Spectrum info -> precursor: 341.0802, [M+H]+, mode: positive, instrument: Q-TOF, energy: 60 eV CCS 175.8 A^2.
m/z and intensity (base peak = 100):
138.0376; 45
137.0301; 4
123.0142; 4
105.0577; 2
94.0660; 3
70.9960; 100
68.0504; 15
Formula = C13H11F3N6S
Smiles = FC(F)(F)c1cc(NCc2csc(C3CC3)n2)n2ncnc2n1
